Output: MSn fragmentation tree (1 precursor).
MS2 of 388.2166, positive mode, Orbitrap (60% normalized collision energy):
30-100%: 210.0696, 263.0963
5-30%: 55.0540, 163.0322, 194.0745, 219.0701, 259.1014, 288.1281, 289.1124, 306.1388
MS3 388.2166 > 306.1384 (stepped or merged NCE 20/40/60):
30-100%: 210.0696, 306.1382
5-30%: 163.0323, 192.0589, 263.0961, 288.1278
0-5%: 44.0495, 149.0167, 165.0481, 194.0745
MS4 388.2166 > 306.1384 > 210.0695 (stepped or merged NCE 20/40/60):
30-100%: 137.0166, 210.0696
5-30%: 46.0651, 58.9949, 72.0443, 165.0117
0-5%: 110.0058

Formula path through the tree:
C20H30N5OS+ -(C6H10)-> C14H20N5OS+
What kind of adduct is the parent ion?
[M+H]+
Give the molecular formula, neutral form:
C20H29N5OS
Title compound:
2-(4-CYCLOHEXYLPIPERAZINE-1-CARBONYL)-N,N,5-TRIMETHYLTHIENO[3,4-D]PYRIMIDIN-4-AMINE
Annotation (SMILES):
Cc1scc2nc(C(=O)N3CCN(C4CCCCC4)CC3)nc(N(C)C)c12
